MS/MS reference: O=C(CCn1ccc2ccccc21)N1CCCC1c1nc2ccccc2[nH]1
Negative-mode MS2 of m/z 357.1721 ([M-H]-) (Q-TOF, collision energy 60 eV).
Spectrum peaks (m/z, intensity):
mz,intensity
116.0505,100
117.0459,10
131.0611,3
157.0773,27
158.0725,3
169.0759,3
186.1035,4
CCS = 189.1
